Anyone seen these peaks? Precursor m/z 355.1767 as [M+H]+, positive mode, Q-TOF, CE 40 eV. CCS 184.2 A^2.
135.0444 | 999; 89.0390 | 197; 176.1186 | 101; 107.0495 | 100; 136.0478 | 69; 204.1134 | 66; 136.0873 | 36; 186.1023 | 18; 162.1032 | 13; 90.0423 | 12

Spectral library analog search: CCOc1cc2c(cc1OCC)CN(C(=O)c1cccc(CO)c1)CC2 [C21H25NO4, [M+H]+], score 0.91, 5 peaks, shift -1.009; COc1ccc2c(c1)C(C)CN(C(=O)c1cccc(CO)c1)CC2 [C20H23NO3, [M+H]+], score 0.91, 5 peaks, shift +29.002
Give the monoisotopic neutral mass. 354.1692
Which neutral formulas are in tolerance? C11H24ClFN8O2 (-0.2 ppm), C19H22N4O3 (+0.7 ppm), C13H27ClN4O5 (+6.8 ppm); 53 CHNOPSFCl formulas within 10 ppm
What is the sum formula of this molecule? C19H22N4O3
Structure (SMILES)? Cc1nccc(CN2CCCC(NC(=O)c3cccc(CO)c3)C2=O)n1
Compound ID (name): 3-(hydroxymethyl)-N-{1-[(2-methylpyrimidin-4-yl)methyl]-2-oxopiperidin-3-yl}benzamide
